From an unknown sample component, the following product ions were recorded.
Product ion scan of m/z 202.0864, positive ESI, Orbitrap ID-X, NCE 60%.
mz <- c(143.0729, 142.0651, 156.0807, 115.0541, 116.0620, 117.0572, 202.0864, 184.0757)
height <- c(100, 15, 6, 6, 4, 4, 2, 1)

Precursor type [M+H]+; M(neutral) = 202.0864 - 1.0073 = 201.0791 Da.
Candidates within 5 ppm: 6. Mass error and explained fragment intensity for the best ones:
C4H13ClFN5O -0.7 ppm, 1%
C12H11NO2 +0.7 ppm, 100%
C5H11N7S -2.7 ppm, 0%
C7H12ClN5 +5.0 ppm, 0%
Result: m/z 143.0729 explained (C10H9N+, C12H11NO2); not explained (C4H13ClFN5O).
Chosen: C12H11NO2. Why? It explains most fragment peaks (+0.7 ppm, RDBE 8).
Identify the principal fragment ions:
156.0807 C11H10N+, loss of formic acid (or H2O + CO) (CH2O2)
143.0729 C10H9N+, loss of C2H3O2
142.0651 C10H8N+, loss of acetic acid (C2H4O2)
Fragment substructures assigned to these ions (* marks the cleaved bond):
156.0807 *CCc1cnc2ccccc2c1
143.0729 *Cc1cnc2ccccc2c1
142.0651 *Cc1cnc2ccccc2c1
What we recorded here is 3-(QUINOLIN-3-YL)PROPANOIC ACID, with formula C12H11NO2 and SMILES c12ccccc1ncc(CCC(=O)O)c2.
